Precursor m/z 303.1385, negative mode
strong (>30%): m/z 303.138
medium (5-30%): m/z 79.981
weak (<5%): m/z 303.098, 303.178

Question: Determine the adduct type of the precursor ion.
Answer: [M-H]-
Question: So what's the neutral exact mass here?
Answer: 304.1457
Question: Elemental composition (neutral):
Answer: C13H24N2O4S
Question: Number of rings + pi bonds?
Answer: 3
Question: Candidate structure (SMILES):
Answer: COCC1(C(=O)N2CC(C)C(CS(N)(=O)=O)C2)CCC1
Question: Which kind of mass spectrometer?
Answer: Orbitrap ID-X
Question: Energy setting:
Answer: 20% (normalized)
